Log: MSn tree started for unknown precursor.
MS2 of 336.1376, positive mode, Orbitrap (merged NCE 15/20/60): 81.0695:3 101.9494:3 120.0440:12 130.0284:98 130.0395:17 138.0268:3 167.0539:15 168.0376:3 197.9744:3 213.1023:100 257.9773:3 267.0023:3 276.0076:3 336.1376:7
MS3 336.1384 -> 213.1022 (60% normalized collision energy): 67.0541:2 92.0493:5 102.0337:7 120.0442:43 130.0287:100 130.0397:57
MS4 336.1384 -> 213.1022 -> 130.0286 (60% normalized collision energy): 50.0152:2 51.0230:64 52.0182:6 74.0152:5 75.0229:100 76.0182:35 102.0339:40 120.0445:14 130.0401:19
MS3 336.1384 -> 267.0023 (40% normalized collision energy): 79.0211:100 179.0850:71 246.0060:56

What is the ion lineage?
C16H22N3O3S+ -(C3H9NO2S)-> C13H13N2O+ -(C5H9N)-> C8H4NO+
Adduct: [M+H]+
Formula: C16H21N3O3S
Smiles: CCS(=O)(=O)N(C)C1CCN(C(=O)c2cccc(C#N)c2)CC1
